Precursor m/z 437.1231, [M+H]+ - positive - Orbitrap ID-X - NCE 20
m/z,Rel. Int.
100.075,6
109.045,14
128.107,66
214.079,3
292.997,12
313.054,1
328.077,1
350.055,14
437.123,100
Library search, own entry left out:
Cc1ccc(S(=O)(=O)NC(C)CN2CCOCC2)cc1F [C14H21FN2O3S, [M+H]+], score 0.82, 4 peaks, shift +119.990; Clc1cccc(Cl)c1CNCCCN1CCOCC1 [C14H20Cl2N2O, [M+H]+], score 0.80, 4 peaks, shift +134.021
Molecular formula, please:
C21H26BrFN2O2
Determine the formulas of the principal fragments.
350.055 C17H18BrFNO+; 292.997 C14H11BrFO+; 128.107 C7H14NO+; 109.045 C7H6F+; 100.075 C5H10NO+
Best-matching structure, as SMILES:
Fc1ccccc1COc1ccc(Br)cc1CNCCCN1CCOCC1
Proposed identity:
N-{5-bromo-2-[(2-fluorobenzyl)oxy]benzyl}-N-[3-(4-morpholinyl)propyl]amine
